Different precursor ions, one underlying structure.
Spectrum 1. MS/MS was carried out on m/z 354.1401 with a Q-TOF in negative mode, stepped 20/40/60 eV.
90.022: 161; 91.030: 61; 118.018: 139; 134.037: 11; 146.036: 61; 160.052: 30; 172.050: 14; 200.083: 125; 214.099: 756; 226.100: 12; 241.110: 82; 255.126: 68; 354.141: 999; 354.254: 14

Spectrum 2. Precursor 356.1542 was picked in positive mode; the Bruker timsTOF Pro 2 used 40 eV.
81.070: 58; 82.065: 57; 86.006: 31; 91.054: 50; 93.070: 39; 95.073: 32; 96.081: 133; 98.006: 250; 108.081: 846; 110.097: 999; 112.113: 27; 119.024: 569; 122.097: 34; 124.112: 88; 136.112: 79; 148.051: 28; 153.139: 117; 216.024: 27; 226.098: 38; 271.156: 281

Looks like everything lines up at 355.1474 from 354.1401 as [M-H]-; 355.1469 from 356.1542 as [M+H]+ neutral.
Formula: C18H21N5OS
Fragments: from the [M-H]- precursor, 255.126 C14H15N4O-, 241.110 C13H13N4O-, 214.099 C12H12N3O-, 200.083 C11H10N3O-, 90.022 C5H2N2-
Smiles: C1CC2(CCN1C(=O)c1c[nH]c(C#N)c1)CC2N(C)Cc1nccs1
